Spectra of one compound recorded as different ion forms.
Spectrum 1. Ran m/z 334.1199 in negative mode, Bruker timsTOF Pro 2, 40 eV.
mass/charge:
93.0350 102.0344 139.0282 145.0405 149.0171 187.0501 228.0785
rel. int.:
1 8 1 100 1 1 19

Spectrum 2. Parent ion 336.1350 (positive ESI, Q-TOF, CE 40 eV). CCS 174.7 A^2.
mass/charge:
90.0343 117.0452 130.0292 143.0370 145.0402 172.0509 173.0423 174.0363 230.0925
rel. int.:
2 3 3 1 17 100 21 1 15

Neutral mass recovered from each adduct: 335.1272 from 334.1199 as [M-H]-; 335.1277 from 336.1350 as [M+H]+.
1. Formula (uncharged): C19H17N3O3
2. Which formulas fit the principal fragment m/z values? from the [M+H]+ precursor, 230.0925 C12H12N3O2+, 172.0509 C9H6N3O+, 145.0402 C8H5N2O+, 130.0292 C8H4NO+
3. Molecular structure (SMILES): CC1COc2ccccc2CN1C(=O)c1n[nH]c(=O)c2ccccc12
